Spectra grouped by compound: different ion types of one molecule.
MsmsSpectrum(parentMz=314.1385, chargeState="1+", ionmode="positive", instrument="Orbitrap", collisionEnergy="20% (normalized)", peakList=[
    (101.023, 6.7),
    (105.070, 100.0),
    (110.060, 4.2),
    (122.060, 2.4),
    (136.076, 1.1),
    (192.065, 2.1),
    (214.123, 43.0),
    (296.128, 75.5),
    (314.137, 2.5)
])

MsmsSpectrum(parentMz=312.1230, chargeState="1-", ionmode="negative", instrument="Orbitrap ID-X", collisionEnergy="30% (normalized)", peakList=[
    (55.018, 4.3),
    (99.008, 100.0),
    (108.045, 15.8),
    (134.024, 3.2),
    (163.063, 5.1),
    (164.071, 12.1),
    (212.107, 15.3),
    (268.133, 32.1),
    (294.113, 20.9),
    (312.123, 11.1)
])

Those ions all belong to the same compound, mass 313.1312 from 314.1385 as [M+H]+; 313.1303 from 312.1230 as [M-H]-.
Question: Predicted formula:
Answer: C18H19NO4
Question: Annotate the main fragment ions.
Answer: from the [M-H]- precursor, 294.113 C18H16NO3-; 268.133 C17H18NO2-; 212.107 C14H14NO-; 108.045 C6H6NO-; 99.008 C4H3O3-
Question: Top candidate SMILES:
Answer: O=C(O)CCC(=O)Nc1cccc(OCCc2ccccc2)c1
